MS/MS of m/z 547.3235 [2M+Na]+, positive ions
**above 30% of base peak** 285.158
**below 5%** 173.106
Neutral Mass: 262.1681
Formula: C15H22N2O2
Fragments: 285.158 C15H22N2NaO2+; 173.106 C9H14N2Na+
Smiles: CC(C)N(Cc1ccccn1)C(=O)CC1CCCO1
Instrument: Bruker timsTOF Pro 2
Collision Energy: 40 eV
Ccs: 223.5
